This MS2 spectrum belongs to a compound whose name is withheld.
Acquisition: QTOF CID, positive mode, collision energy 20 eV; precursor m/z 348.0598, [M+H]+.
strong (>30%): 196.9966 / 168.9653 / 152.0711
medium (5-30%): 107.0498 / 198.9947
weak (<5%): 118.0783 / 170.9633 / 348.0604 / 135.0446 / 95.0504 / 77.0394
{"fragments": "196.9966 C9H10Br+; 168.9653 C7H6Br+; 152.0711 C8H10NO2+", "formula": "C17H18BrNO2", "smiles": "O(CC(=O)NC(CC)c1ccc(Br)cc1)c1ccccc1"}
